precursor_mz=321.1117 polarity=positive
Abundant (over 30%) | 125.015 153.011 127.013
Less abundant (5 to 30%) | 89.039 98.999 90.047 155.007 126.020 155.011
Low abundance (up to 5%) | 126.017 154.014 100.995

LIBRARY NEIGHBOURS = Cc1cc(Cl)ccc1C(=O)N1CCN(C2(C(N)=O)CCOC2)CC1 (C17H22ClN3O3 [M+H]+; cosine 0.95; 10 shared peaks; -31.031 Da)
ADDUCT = [M+H]+
CANDIDATE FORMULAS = C8H17ClN10S (-0.8 ppm), C15H17ClN4O2 (+1.3 ppm), C11H15F3N6S (+4.1 ppm), C8H19F3N6S2 (-6.4 ppm), C11H23Cl2FN2O3 (-8.0 ppm); 71 CHNOPSFCl formulas within 10 ppm
FORMULA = C15H17ClN4O2
PRECURSOR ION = C15H18ClN4O2+
FRAGMENTS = 153.011 C8H6ClO+, 125.015 C7H6Cl+, 89.039 C7H5+
DIAGNOSTIC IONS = 125.015 = chlorobenzyl
RDBE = 9
SMILES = Cc1ccc(C(=O)N2CCCC(c3nc(=O)[nH][nH]3)C2)c(Cl)c1
NAME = 5-[1-(2-chloro-4-methylbenzoyl)piperidin-3-yl]-2,3-dihydro-1H-1,2,4-triazol-3-one
INSTRUMENT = Bruker timsTOF Pro 2
COLLISION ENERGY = 60 eV
CCS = 171.1
